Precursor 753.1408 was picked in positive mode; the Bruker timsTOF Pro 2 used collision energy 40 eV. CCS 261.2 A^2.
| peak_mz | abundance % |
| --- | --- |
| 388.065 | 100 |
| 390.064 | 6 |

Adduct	[2M+Na]+
Formula	C17H19NO4S2
Fragments	388.065 C17H19NNaO4S2+
